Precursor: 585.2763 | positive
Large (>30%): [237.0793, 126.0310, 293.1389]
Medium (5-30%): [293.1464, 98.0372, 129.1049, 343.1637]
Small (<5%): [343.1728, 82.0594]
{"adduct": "[2M+H]+", "formula": "C14H17FN4O2", "name": "2-(1-tert-butyl-5-oxo-4,5-dihydro-1H-1,2,4-triazol-4-yl)-N-(2-fluorophenyl)acetamide", "smiles": "CC(C)(C)n1ncn(CC(=O)Nc2ccccc2F)c1=O", "instrument": "Bruker timsTOF Pro 2", "collision_energy": "40 eV", "ccs": "241.0"}
